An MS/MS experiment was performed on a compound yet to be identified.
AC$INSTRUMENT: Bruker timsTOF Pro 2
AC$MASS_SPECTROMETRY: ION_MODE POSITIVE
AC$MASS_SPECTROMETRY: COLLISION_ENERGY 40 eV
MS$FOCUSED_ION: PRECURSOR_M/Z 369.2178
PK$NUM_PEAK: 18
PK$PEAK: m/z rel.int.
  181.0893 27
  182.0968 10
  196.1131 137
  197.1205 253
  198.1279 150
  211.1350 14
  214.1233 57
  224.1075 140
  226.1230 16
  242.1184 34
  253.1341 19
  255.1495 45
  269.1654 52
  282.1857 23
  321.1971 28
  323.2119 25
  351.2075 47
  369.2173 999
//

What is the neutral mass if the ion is [M+H]+? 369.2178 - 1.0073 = 368.2105 Da.
My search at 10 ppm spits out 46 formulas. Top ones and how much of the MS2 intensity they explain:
C13H30FN6O3P +1.1 ppm, 95%
C22H28N2O3 +1.4 ppm, 99%
C18H24N8O +8.7 ppm, 84%
Fragment-based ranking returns C22H28N2O3; error = +1.4 ppm, RDBE = 10.
Top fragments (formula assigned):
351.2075 C22H27N2O2+, loss of water (H2O)
269.1654 C17H21N2O+, loss of C5H8O2
255.1495 C16H19N2O+, loss of C6H10O2
224.1075 C15H14NO+, loss of C7H15NO2
198.1279 C14H16N+, loss of C8H13NO3
197.1205 C14H15N+, loss of C8H14NO3
196.1131 C14H14N+, loss of C8H15NO3
Fragments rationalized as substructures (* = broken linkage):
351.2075 *C1(CN(C)C(=O)c2cc(C3CC3)nc3c(C)cc(C)cc23)CCOCC1
269.1654 *CN(C)C(=O)c1cc(C2CC2)nc2c(C)cc(C)cc12
255.1495 *N(C)C(=O)c1cc(C2CC2)nc2c(C)cc(C)cc12
224.1075 *C(=O)c1cc(C2CC2)nc2c(C)cc(C)cc12
Candidate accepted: c1(C)cc(C)c2nc(C3CC3)cc(C(=O)N(C)CC3(O)CCOCC3)c2c1, C22H28N2O3.
